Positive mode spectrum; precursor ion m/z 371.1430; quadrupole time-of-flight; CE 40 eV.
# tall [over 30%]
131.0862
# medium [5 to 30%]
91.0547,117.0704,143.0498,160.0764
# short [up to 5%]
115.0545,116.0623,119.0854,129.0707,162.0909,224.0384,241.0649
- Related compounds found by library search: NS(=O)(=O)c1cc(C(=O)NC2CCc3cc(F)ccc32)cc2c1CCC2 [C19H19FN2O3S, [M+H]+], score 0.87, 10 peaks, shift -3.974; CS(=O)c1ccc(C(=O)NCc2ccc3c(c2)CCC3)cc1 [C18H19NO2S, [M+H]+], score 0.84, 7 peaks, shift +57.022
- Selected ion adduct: [M+H]+
- Determine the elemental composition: C20H22N2O3S
- Which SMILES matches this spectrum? Cc1cccc2c1CCC2NC(=O)c1cc2c(c(S(N)(=O)=O)c1)CCC2
